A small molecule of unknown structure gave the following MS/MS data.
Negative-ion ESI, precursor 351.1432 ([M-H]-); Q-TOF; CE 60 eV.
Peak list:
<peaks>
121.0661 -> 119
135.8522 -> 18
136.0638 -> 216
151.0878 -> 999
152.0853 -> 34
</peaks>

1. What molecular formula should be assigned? C17H19F3N4O
2. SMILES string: CC(C)(C)c1nn(Cc2cccnc2C(F)(F)F)c(O)c1CCC#N
